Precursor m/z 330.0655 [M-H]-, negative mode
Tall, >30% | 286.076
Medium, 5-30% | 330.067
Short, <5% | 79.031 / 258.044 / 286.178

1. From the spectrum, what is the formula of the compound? C16H14ClN3O3
2. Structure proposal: O=C(O)c1cnc(C(=O)NC2(c3ccccc3Cl)CCC2)cn1
3. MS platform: Bruker timsTOF Pro 2
4. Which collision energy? 20 eV
5. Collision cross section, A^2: 187.7
